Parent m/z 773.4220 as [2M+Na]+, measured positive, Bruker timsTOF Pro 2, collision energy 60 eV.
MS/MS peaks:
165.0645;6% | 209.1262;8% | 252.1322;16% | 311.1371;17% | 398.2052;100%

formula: C20H29N3O4
fragments: 398.2052 C20H29N3NaO4+, 311.1371 C16H20N2NaO3+, 252.1322 C10H19N3NaO3+, 209.1262 C9H18N2NaO2+, 165.0645 C6H10N2NaO2+
smiles: Cc1ccc2c(c1C)OCC2NC(=O)N1CCCC(O)(CC(=O)N(C)C)C1
